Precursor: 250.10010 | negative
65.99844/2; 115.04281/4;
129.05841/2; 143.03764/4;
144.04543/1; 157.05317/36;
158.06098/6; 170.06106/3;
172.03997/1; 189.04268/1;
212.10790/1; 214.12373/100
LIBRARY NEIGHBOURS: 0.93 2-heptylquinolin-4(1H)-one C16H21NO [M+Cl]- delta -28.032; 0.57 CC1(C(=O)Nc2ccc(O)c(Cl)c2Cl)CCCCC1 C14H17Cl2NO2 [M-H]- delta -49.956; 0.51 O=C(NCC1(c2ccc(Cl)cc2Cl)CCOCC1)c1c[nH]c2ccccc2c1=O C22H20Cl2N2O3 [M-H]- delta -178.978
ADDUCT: [M+Cl]-
NEUTRAL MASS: 215.1310
FORMULA: C14H17NO
PRECURSOR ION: C14H17ClNO-
CLASS: Quinolines and derivatives
GROUPS: benzene ring; pyridine
NAME: 2-Pentyl-1H-quinolin-4-one
SMILES: CCCCCc1cc(=O)c2ccccc2[nH]1
INSTRUMENT: Orbitrap ID-X, MSn scans merged into one pseudo-MS2
COLLISION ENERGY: stepped or merged NCE 15/20/40/60
